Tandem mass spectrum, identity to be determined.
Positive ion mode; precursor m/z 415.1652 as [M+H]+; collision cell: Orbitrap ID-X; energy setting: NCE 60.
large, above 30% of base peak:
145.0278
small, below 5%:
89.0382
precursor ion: C25H23N2O4+
formula: C25H22N2O4
groups: amide; methoxy; benzene ring; furan
smiles: COc1cccc(NC(=O)C(Cc2ccccc2)NC(=O)c2cc3ccccc3o2)c1
name: EiM08-08779
